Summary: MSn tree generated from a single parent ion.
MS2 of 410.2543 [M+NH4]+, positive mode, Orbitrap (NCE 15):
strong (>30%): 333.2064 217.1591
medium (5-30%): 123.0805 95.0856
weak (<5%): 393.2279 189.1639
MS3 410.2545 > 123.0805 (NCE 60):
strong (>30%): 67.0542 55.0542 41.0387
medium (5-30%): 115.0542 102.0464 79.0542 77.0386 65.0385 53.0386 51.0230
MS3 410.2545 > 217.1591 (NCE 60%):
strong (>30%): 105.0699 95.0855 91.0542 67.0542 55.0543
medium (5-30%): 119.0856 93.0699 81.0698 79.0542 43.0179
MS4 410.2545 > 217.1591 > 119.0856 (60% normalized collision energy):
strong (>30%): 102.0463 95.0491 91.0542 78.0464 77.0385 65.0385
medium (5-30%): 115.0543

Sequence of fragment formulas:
C22H36NO6+ -(C14H25NO5)-> C8H11O+
C22H36NO6+ -(C7H15NO5)-> C15H21O+ -(C6H10O)-> C9H11+
1. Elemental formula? C22H32O6
2. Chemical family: Lipids and lipid-like molecules > Prenol lipids > Sesquiterpenoids
3. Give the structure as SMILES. CC(=O)OC1(C)C(OC(=O)C2(C)OC2C)CCC2(C)CC(=O)C(=C(C)C)CC21
